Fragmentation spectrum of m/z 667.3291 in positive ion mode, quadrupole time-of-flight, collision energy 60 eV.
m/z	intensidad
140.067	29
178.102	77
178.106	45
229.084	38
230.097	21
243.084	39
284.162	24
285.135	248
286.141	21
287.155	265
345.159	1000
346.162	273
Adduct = [2M+Na]+
Neutral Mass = 322.1693
Formula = C17H23FN2O3
Fragments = 345.159 C17H23FN2NaO3+; 287.155 C17H20FN2O+; 178.102 C11H13FN+
Groups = carboxylic acid; lactam; tertiary amine; benzene ring; aryl fluoride
Smiles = CCCN(CC(=O)O)C1CCCN(c2ccc(F)cc2C)C1=O
